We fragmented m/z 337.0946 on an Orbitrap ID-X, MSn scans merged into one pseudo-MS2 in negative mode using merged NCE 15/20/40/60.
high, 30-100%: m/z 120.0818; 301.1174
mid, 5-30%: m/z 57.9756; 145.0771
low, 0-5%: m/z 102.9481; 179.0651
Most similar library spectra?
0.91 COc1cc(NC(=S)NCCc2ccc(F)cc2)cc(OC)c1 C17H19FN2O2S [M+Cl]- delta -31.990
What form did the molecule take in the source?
[M+Cl]-
Anyone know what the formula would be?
C17H19FN2S
Ion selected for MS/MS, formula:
C17H19ClFN2S-
Structure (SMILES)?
Cc1ccc(C)c(NC(=S)NCCc2ccc(F)cc2)c1
